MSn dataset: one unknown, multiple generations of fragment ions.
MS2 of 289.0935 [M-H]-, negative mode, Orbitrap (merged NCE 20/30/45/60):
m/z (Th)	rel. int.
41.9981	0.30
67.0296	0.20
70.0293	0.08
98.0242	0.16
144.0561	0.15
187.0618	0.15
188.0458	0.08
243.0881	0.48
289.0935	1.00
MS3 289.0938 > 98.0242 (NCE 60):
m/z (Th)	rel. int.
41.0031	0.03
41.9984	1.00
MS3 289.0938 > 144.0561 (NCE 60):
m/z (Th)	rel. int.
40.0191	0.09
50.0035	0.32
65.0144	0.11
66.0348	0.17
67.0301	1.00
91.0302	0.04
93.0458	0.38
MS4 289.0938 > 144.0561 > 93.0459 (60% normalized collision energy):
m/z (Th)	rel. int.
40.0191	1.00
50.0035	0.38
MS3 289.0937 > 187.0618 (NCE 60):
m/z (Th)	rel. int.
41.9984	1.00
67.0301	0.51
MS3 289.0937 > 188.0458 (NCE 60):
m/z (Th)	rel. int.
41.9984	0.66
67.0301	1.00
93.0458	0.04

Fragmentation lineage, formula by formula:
C13H13N4O4- -(C9H9N3O2)-> C4H4NO2-
C13H13N4O4- -(C5H7NO4)-> C8H6N3- -(C3HN)-> C5H5N2-
C13H13N4O4- -(C4H6O3)-> C9H7N4O-
Formula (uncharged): C13H14N4O4. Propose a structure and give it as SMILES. c1cncn1-c1ccc(C(=O)NCC(C)(O)C(=O)O)cn1.
